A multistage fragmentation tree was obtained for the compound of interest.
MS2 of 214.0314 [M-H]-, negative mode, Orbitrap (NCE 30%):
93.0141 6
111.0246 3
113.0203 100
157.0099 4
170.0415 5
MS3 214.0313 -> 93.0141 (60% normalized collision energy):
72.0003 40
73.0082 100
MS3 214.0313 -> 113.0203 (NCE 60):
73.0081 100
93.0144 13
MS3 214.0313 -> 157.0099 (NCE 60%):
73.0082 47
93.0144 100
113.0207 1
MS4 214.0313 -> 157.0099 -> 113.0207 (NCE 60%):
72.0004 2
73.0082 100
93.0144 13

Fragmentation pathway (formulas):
C9H6F2NO3- -(C3H4FNO3)-> C6H2F-
C9H6F2NO3- -(C3H3NO3)-> C6H3F2-
C9H6F2NO3- -(C2H3NO)-> C7H3F2O2- -(CO2)-> C6H3F2-
Give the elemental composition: C9H7F2NO3
Can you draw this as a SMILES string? O=C(O)CNC(=O)c1cc(F)cc(F)c1
Which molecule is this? 2-[(3,5-difluorophenyl)formamido]acetic acid
